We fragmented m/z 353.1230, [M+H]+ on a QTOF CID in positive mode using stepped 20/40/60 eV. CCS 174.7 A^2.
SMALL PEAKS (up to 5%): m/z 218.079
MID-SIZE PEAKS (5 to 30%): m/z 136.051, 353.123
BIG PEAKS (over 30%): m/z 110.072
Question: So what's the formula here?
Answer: C16H15F3N4O2
Question: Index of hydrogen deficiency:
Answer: 10
Question: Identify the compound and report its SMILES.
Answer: Cc1nnccc1NC(=O)NC1(c2cccc(OC(F)(F)F)c2)CC1
